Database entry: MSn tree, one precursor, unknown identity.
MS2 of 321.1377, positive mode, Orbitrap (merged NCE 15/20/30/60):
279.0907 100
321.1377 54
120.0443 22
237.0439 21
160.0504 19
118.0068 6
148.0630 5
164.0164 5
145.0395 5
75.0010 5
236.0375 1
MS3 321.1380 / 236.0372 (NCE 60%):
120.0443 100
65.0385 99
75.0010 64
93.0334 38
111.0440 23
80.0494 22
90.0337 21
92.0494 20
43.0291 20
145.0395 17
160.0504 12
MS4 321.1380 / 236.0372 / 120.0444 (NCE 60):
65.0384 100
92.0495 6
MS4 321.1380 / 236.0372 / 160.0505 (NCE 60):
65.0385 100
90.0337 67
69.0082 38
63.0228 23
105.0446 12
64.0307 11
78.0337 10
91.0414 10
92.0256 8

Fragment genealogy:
C15H21N4O2S+, minus C6H13 gives C9H8N4O2S+
Which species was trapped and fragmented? [M+H]+
Q: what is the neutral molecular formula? C15H20N4O2S
Record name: 5-(2-isopropoxyanilino)-6-(propylsulfanyl)-1,2,4-triazin-3(2H)-one
Compound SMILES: c1cccc(OC(C)C)c1Nc1nc(=O)[nH]nc1SCCC
